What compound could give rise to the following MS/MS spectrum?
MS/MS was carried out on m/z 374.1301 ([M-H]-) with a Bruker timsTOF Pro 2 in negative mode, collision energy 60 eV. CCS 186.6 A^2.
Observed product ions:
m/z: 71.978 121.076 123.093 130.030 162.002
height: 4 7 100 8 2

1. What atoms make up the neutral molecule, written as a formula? C17H21N5O3S
2. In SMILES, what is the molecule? COC(=O)c1cccc(NC(=O)CSc2nnnn2C2CCCCC2)c1
